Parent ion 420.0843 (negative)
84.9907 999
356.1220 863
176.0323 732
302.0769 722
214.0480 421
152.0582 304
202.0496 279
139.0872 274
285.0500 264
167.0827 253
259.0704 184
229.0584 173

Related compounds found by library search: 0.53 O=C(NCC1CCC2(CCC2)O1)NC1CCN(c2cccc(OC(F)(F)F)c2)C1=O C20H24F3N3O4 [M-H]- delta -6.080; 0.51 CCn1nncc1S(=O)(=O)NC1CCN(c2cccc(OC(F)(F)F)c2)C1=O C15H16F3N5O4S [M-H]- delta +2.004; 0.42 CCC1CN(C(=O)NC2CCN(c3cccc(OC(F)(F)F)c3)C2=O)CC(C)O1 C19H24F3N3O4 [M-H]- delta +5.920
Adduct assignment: [M-H]-
Candidate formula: C16H18F3N3O5S
Which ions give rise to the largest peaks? 356.1220 C16H17F3N3O3-; 214.0480 C10H7F3NO-; 176.0323 C7H5F3NO-; 139.0872 C7H11N2O-; 84.9907 CF3O-
Which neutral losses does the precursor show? O2S (sulfur dioxide) to 356.1220
Enter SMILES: C1C(CNC(=O)NC2CCN(c3cccc(OC(F)(F)F)c3)C2=O)CS1(=O)=O
Which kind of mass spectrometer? Bruker timsTOF Pro 2
Collision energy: 40 eV
CCS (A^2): 205.5
